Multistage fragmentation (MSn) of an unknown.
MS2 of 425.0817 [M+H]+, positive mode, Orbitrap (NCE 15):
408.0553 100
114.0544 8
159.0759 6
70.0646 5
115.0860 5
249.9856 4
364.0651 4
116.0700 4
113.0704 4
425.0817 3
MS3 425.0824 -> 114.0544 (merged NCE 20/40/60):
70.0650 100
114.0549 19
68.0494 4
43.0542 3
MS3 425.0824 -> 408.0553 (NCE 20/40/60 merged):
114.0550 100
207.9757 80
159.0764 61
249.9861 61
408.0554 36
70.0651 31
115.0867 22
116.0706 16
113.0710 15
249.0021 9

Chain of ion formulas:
C17H22BrN4O4+ -(C12H14BrN3O2)-> C5H8NO2+
C17H22BrN4O4+ -(H3N)-> C17H19BrN3O4+
formula	C17H21BrN4O4
smiles	N(CCCC(NC(=O)CCn1ccc2c(Br)cccc21)C(=O)O)C(N)=O
name	EiM08-12025
